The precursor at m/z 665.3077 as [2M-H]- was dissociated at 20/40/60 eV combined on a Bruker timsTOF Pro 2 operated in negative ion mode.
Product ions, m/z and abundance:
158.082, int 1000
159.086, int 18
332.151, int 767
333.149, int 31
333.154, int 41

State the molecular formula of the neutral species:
C18H23NO5
SMILES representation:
O=C(O)CN(C(=O)Cc1ccc2c(c1)CCCO2)C1CCOCC1
